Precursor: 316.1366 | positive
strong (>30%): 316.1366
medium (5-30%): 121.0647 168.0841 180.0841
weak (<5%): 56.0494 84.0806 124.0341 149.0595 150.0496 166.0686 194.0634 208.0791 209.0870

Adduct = [M+H]+
Formula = C18H21NO2S
Fragments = 180.0841 C10H14NS+; 168.0841 C9H14NS+; 121.0647 C8H9O+
Smiles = Cc1ccccc1OCC(=O)N1CCC(c2ccsc2)CC1
Instrument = Orbitrap ID-X
Collision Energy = NCE 20%
